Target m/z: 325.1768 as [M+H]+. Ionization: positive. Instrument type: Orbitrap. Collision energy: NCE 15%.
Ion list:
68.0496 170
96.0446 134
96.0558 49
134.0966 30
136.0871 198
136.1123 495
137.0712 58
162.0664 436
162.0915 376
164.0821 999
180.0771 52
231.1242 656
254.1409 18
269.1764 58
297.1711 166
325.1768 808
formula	C17H20N6O
smiles	n1nc(C(=O)N2CC3C4C=CC(C4)C3C2)c(C)n1-c1cnn(C)c1
